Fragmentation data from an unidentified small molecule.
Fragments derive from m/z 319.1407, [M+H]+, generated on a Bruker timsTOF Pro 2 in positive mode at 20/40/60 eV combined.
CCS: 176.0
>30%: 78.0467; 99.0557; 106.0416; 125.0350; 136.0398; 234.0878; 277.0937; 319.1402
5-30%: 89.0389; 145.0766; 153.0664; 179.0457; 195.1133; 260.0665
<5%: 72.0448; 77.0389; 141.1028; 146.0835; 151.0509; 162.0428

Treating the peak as [M+H]+ leaves a neutral of 319.1407 - 1.0073 = 318.1334 Da.
43 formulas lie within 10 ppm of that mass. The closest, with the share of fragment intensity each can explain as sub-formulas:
C15H18N4O4 +1.9 ppm, 97%
C13H20F2N4OS +2.6 ppm, 74%
C11H22F3N2O3P +4.4 ppm, 62%
C10H19ClN8O2 +4.6 ppm, 94%
C9H19N8O3P +5.2 ppm, 97%
Fragment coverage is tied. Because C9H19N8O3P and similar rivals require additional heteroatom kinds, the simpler C15H18N4O4 is chosen (+1.9 ppm; RDBE 9).
Product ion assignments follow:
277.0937 C12H13N4O4+, loss of propene (C3H6)
260.0665 C12H10N3O4+, loss of C3H9N
234.0878 C11H12N3O3+, loss of C4H7NO
179.0457 C8H7N2O3+, loss of C7H12N2O
136.0398 C7H6NO2+, loss of C8H13N3O2
125.0350 C5H5N2O2+, loss of C10H14N2O2
106.0416 C5H4N3+, loss of C10H15NO4
99.0557 C4H7N2O+, loss of C11H12N2O3
78.0467 C6H6+, loss of C9H13N4O4
Each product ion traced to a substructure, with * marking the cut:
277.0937 *N(Cc1ccc([N+](=O)[O-])cc1)C(=O)Nc1cc(C)on1
234.0878 *NC(=O)N(Cc1ccc([N+](=O)[O-])cc1)C(C)C
179.0457 *C(=O)N(*)Cc1ccc([N+](=O)[O-])cc1
136.0398 *Cc1ccc([N+](=O)[O-])cc1
The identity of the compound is Cc1cc(NC(=O)N(Cc2ccc([N+](=O)[O-])cc2)C(C)C)no1, formula C15H18N4O4.
